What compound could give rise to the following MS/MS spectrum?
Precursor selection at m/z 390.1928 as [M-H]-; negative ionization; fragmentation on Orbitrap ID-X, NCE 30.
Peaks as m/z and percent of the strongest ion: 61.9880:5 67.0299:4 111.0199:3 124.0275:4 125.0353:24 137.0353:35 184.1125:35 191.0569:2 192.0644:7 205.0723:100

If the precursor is [M-H]-, then M = 390.1928 + 1.0073 = 391.2001 Da.
Filtering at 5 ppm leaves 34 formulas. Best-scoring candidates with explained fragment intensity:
C22H25N5O2 -1.9 ppm, 98%
C13H27FN9O2P -2.2 ppm, 98%
C19H26FN5O3 -4.8 ppm, 100%
Parsimony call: C22H25N5O2 (-1.9 ppm, RDBE 13) beats C19H26FN5O3, which covers the fragments equally but needs more heteroatom kinds.
Breaking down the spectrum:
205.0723 C9H9N4O2-, loss of C13H15N
192.0644 C8H8N4O2-, loss of C14H16N
184.1125 C13H14N-, loss of C9H10N4O2
137.0353 C6H5N2O2-, loss of C16H19N3
125.0353 C5H5N2O2-, loss of C17H19N3
Conclusion: 3,12-Dihydroroquefortine, C22H25N5O2, C=CC(C)(C)C12CC3C(=O)NC(Cc4cnc[nH]4)C(=O)N3C1Nc1ccccc12.
Chemotaxonomic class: Organoheterocyclic compounds > Indoles and derivatives > Pyrroloindoles
Source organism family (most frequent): Trichocomaceae
